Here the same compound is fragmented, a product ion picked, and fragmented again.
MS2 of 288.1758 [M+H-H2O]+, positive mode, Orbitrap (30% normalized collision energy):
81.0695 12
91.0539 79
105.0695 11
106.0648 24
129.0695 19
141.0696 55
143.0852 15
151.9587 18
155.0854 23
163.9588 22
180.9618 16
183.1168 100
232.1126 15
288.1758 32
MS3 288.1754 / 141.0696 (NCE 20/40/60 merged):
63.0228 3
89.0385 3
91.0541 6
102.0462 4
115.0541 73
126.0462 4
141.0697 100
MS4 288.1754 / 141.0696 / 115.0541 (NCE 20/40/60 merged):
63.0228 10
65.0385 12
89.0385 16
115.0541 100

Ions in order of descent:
C21H22N+, minus C10H13N gives C11H9+, minus C2H2 gives C9H7+
Molecular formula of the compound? C21H23NO. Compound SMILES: CC12CCCC(=O)C1C(c1ccccc1)NC2c1ccccc1.
